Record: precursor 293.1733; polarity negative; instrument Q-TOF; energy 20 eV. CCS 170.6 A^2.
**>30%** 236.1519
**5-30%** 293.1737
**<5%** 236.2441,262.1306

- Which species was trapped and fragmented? [M-H]-
- Neutral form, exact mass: 294.1804
- So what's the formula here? C13H22N6O2
- Peak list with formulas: 236.1519 C11H18N5O-
- Loss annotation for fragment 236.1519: C2H3NO
- Propose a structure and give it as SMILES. CNC(=O)NC1CCN(CC(=O)Nc2cc(C)nn2C)C1
